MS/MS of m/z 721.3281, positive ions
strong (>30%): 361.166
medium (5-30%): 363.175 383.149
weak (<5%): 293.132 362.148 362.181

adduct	[2M+H]+
neutral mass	360.1586
formula	C21H20N4O2
instrument	Bruker timsTOF Pro 2
collision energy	40 eV
ccs	207.1
